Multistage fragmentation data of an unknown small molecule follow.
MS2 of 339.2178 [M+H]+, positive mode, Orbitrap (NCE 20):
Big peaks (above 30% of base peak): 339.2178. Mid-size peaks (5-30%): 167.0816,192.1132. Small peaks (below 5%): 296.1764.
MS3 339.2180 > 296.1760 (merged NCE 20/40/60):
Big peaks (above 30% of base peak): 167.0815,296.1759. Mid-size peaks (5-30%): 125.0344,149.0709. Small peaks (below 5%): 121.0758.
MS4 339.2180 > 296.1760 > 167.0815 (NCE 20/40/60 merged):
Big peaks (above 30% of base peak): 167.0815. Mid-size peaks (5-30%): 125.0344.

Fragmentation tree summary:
C20H27N4O+ -(C2H5N)-> C18H22N3O+
Neutral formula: C20H26N4O. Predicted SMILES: c12nc(C(=O)N3CCN(c4cccc(C)c4C)CC3)cn1CCCC2. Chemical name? 1-(2,3-DIMETHYLPHENYL)-4-{5H,6H,7H,8H-IMIDAZO[1,2-A]PYRIDINE-2-CARBONYL}PIPERAZINE.
